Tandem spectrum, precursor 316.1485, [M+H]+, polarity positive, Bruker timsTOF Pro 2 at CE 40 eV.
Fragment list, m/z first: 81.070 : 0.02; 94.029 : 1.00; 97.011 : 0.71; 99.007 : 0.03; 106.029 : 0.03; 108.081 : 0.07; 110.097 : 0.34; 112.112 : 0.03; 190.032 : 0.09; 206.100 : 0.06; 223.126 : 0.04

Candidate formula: C17H21N3OS. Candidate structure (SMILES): O=C(c1cc[nH]c1)N(Cc1ccsc1)C1CC12CCNCC2.
